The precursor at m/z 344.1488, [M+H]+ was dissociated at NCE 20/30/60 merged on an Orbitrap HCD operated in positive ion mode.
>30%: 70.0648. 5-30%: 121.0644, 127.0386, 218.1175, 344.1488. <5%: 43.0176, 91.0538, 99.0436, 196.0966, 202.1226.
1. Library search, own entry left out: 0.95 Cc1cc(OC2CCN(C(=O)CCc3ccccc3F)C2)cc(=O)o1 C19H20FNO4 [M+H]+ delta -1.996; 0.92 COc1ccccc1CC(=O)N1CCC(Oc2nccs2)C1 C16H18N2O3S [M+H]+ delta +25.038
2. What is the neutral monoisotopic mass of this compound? 343.1420
3. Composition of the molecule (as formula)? C19H21NO5
4. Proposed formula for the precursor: C19H22NO5+
5. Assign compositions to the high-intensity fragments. 218.1175 C13H16NO2+, 202.1226 C13H16NO+, 196.0966 C10H14NO3+, 127.0386 C6H7O3+, 121.0644 C8H9O+, 70.0648 C4H8N+
6. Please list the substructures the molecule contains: amide; methoxy; benzene ring; pyrrolidine
7. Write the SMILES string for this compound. COc1cccc(CC(=O)N2CCC(Oc3cc(C)oc(=O)c3)C2)c1
